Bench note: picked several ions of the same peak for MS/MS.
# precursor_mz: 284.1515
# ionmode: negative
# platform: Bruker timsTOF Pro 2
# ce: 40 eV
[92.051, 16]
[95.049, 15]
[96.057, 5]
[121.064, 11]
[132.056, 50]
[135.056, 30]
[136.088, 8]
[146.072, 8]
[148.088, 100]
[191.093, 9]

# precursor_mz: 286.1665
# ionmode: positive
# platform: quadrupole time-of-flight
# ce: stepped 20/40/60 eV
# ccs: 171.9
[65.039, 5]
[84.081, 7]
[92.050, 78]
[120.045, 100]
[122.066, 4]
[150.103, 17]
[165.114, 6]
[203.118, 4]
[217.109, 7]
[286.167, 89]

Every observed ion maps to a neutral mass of 285.1588 from 284.1515 as [M-H]-; 285.1592 from 286.1665 as [M+H]+.
{"formula": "C15H19N5O", "fragments": "from the [M+H]+ precursor, 165.114 C8H13N4+; 150.103 C8H12N3+; 120.045 C7H6NO+; 92.050 C6H6N+; 84.081 C5H10N+", "smiles": "Cc1ccc(C(=O)N2CCCCC2c2n[nH]c(C)n2)cn1"}
